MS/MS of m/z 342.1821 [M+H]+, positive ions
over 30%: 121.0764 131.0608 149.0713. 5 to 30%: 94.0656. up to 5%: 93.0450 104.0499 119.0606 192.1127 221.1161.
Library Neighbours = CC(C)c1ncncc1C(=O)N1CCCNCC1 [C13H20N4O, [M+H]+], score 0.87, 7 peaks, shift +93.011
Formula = C19H23N3O3
Precursor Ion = C19H24N3O3+
Fragments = 149.0713 C8H9N2O+, 131.0608 C8H7N2+, 121.0764 C7H9N2+
Rdbe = 10
Groups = amide; methoxy; benzene ring; pyridine; morpholine
Smiles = CCNc1cccnc1C(=O)N1CCOC(c2cccc(OC)c2)C1
Name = N-ethyl-2-[2-(3-methoxyphenyl)morpholine-4-carbonyl]pyridin-3-amine
Instrument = Bruker timsTOF Pro 2
Collision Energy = 40 eV
